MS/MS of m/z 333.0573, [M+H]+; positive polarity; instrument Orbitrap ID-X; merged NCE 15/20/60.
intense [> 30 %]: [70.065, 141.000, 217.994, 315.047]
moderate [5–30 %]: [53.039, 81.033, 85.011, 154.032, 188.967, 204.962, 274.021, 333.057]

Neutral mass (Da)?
332.0501
Precursor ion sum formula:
C12H17N2O5S2+
Assign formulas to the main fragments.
315.047 C12H15N2O4S2+; 274.021 C10H12NO4S2+; 217.994 C7H8NO3S2+; 141.000 C6H5O2S+; 70.065 C4H8N+
Annotation, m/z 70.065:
C4H8N+
Which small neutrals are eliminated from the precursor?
H2O (water) to 315.047
Fingerprint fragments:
70.065 = pyrrolinium (proline/pyrrolidine immonium)
Top-ranked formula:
C12H16N2O5S2
Rings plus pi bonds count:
6
Key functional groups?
carboxylic acid, amide, sulfonamide, pyrrolidine, thiophene
Please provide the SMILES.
CNC(=O)C1CCCN1S(=O)(=O)c1c(C)csc1C(=O)O
